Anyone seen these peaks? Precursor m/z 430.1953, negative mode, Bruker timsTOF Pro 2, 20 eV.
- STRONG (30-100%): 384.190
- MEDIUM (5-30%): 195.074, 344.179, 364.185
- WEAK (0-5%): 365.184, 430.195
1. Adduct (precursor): [M+HCOO]-
2. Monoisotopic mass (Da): 385.1977
3. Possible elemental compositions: C19H26F3N3O2 (-1.6 ppm), C20H30F2NO2P (-2.9 ppm), C21H33ClFNS (-9.2 ppm); 57 CHNOPSFCl formulas within 10 ppm
4. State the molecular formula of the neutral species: C19H26F3N3O2
5. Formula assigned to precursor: C20H27F3N3O4-
6. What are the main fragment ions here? 384.190 C19H25F3N3O2-; 195.074 C10H9F2N2-
7. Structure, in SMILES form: C1CCC(CO)(CNC(=O)C2CCc3nc(C)nc(C(F)(F)F)c3C2)CC1
